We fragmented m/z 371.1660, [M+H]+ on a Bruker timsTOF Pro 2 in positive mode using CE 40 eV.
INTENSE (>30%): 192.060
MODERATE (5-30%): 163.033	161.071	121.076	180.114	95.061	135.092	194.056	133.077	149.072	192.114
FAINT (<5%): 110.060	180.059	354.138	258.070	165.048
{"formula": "C18H22N6OS", "groups": "lactam; thiophene; pyrazole; pyrimidine", "smiles": "CCc1nc(NCC2CC(=O)N(C)C2c2cnn(C)c2)c2ccsc2n1"}
